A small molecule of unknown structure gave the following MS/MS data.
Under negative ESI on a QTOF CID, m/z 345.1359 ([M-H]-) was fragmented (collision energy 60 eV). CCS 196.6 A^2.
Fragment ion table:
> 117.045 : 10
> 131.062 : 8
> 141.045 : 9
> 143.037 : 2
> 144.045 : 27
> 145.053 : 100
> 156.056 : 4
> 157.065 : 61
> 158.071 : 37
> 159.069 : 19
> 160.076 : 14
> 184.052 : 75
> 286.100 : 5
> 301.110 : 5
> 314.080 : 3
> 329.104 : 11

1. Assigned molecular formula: C20H18N4O2
2. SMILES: CC1(C)C(=O)Nc2ccc(C(=O)Nc3ccc(-c4c[nH]cn4)cc3)cc21
